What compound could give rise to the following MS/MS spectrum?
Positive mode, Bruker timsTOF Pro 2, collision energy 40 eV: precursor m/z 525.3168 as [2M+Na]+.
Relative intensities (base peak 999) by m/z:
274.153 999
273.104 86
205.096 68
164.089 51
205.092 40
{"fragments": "274.153 C13H21N3NaO2+; 205.096 C11H13N2O2+", "formula": "C13H21N3O2", "groups": "lactam, urea", "smiles": "C=C1CN(C(=O)NC2CC(=O)N(C(C)(C)C)C2)C1"}
